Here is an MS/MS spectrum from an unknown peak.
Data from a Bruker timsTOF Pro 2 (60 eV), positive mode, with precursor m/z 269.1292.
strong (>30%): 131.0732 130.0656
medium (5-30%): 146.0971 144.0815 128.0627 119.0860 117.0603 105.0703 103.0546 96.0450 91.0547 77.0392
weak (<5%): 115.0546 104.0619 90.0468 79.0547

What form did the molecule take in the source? [M+H]+. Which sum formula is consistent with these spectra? C16H16N2O2. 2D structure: c1(OCC(=O)N2CCc3cc(C)ccc32)cccnc1.
